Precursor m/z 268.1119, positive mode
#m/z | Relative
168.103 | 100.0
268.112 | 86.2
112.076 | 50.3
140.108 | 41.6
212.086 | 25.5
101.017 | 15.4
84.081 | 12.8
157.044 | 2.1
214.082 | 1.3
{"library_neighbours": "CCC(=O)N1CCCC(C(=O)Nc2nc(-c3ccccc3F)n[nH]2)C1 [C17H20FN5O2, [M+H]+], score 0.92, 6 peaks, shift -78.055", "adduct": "[M+H]+", "neutral_mass": "267.1041", "candidate_formulas": "C12H17N3O2S (+1.8 ppm), C7H18ClN7S (+5.0 ppm), C9H15F2N3O4 (+5.8 ppm); 19 CHNOPSFCl formulas within 10 ppm", "formula": "C12H17N3O2S", "diagnostic_ions": "84.081 = tetrahydropyridinium (piperidine type)", "smiles": "CCC(=O)N1CCCC(C(=O)Nc2nccs2)C1", "instrument": "Bruker timsTOF Pro 2", "collision_energy": "20 eV", "ccs": "154.8"}
